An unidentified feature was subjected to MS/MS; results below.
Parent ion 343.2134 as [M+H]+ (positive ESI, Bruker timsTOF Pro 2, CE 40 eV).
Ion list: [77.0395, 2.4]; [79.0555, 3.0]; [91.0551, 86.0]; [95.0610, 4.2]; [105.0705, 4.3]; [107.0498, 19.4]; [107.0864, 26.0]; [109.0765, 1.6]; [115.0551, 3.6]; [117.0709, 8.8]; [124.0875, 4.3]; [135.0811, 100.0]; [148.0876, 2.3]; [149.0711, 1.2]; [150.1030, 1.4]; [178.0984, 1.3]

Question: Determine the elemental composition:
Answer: C19H26N4O2
Question: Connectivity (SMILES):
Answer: CCOc1ccccc1CN(C)C(=O)C1CNCC1c1cnn(C)c1
